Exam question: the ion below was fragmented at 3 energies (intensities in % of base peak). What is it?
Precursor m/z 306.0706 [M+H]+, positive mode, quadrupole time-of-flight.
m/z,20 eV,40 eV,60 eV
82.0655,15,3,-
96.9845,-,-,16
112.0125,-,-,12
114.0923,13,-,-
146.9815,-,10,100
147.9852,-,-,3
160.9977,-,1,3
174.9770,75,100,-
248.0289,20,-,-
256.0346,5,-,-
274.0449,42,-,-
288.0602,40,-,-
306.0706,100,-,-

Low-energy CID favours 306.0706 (C13H15ClF2NO3+), whereas high-energy CID favours 146.9815 (C6H2ClF2+).
1. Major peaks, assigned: 288.0602 C13H13ClF2NO2+; 274.0449 C12H11ClF2NO2+; 248.0289 C10H9ClF2NO2+; 174.9770 C7H2ClF2O+; 146.9815 C6H2ClF2+; 114.0923 C6H12NO+; 112.0125 C6H2F2+; 82.0655 C5H8N+
2. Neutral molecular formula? C13H14ClF2NO3
3. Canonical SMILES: Clc1cc(F)c(C(=O)N2CC(OC)CC2CO)cc1F
